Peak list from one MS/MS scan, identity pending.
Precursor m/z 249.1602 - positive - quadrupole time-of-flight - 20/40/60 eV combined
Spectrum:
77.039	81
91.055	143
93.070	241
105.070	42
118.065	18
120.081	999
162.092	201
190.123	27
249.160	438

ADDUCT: [M+H]+
NEUTRAL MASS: 248.1525
FORMULA: C14H20N2O2
RDBE: 6
SMILES: c1ccc(CNC(C)=O)c(CN2CCOCC2)c1
NAME: N-({2-[(morpholin-4-yl)methyl]phenyl}methyl)acetamide
